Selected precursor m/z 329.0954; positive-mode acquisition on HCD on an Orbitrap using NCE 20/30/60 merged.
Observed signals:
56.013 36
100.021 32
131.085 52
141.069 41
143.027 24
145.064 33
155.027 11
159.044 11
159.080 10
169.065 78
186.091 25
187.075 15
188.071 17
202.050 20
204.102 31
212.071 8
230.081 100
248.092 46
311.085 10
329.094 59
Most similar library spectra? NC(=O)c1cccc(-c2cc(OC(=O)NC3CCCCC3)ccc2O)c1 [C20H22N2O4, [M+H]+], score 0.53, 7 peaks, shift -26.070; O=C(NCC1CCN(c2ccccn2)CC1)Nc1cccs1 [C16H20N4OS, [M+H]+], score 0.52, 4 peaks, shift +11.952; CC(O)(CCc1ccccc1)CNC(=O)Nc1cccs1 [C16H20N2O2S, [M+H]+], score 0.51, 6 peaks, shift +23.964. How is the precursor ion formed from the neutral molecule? [M+H]+. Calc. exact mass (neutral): 328.0882. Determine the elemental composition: C17H16N2O3S. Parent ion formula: C17H17N2O3S+. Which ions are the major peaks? 230.081 C13H12NO3+, 169.065 C12H9O+, 145.064 C10H9O+, 131.085 C10H11+, 56.013 C2H2NO+. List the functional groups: lactone, urea, benzene ring, piperidine, thiophene. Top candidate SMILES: O=C1OC2(CCN(C(=O)Nc3cccs3)CC2)c2ccccc21.
